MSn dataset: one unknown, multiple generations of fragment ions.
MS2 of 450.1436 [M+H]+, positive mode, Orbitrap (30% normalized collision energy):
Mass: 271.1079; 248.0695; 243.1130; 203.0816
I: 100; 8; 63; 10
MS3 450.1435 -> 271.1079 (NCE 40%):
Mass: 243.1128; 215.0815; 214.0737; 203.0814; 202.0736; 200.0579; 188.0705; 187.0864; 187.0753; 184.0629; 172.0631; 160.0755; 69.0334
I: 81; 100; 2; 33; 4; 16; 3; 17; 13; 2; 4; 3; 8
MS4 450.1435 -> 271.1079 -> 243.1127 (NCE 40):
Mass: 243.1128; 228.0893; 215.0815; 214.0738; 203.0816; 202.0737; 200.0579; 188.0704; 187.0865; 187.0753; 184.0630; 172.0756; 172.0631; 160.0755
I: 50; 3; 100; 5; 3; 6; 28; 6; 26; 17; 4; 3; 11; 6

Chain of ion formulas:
C22H20F4N3O3+ -(C7H5F4N)-> C15H15N2O3+ -(CO)-> C14H15N2O2+
1. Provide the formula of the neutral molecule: C22H19F4N3O3
2. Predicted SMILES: COc1ccc(-c2ccc(=O)n(CCCC(=O)Nc3ccc(F)c(C(F)(F)F)c3)n2)cc1
